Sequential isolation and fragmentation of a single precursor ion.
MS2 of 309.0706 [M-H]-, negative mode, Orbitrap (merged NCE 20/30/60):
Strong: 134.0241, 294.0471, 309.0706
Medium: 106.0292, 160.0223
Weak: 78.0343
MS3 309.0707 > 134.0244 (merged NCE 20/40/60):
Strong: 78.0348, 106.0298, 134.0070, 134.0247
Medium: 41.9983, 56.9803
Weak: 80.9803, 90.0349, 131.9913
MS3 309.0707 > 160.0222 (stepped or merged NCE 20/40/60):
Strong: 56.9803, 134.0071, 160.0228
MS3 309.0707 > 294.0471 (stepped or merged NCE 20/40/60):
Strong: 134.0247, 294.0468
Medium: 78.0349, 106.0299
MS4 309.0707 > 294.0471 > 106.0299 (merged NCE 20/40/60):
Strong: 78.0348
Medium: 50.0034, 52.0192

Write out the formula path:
C17H13N2O2S- -(C10H9NS)-> C7H4NO2-
C17H13N2O2S- -(C8H7NO2)-> C9H6NS-
C17H13N2O2S- -(CH3)-> C16H10N2O2S- -(C10H6NOS)-> C6H4NO-
FORMULA	C17H14N2O2S
NAME	N-(4-METHOXYPHENYL)-6-(THIOPHEN-3-YL)PYRIDINE-3-CARBOXAMIDE
SMILES	COc1ccc(NC(=O)c2ccc(-c3ccsc3)nc2)cc1
